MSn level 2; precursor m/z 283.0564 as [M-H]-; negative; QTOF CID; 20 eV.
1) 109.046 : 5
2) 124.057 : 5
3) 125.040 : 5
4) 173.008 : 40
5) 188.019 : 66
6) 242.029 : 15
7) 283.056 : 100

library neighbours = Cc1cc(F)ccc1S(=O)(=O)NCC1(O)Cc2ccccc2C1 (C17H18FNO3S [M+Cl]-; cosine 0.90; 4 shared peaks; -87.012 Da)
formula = C12H13FN2O3S
smiles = Cc1cc(F)cc(S(=O)(=O)NCc2cc(C)no2)c1
name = 3-fluoro-5-methyl-N-[(3-methyl-1,2-oxazol-5-yl)methyl]benzene-1-sulfonamide
